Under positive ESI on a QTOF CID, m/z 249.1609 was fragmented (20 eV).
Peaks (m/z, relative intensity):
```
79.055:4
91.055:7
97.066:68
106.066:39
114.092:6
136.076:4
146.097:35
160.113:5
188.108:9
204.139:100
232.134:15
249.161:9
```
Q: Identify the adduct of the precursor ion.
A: [M+H]+
Q: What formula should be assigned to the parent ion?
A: C14H21N2O2+
Q: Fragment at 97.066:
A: C6H9O+
Q: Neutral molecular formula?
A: C14H20N2O2
Q: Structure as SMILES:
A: CC1CC(NC(=O)C(N)c2ccccc2)CCO1
Q: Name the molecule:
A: 2-amino-N-(2-methyloxan-4-yl)-2-phenylacetamide
